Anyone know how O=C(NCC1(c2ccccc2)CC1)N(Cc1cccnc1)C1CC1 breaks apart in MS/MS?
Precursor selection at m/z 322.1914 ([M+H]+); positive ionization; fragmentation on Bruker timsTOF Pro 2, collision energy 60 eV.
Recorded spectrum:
{"peak_list": [[80.0502, 23], [91.0548, 31], [92.0504, 54], [93.0578, 100], [103.0551, 36], [106.0658, 20], [117.0581, 28], [119.0610, 30]]}
Ion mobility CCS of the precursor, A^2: 173.0
